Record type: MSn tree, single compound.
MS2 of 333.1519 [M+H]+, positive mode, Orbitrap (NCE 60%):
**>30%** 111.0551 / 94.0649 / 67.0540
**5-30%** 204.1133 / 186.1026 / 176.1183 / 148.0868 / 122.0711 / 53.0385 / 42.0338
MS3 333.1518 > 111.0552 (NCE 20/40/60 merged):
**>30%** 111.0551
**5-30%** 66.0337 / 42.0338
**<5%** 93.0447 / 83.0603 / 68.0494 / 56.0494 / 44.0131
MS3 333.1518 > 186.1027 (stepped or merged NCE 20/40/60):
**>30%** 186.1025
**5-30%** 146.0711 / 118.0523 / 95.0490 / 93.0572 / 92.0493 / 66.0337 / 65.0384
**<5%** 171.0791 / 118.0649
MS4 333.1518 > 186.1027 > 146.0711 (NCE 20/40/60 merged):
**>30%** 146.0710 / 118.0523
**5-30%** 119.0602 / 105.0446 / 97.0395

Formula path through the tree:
C17H19F2N4O+ -(C6H7F2NO)-> C11H12N3+ -(C3H4)-> C8H8N3+
FORMULA: C17H18F2N4O
SMILES: Cc1ccc(N2CCCC(C(=O)Nc3ccc(F)cc3F)C2)nn1
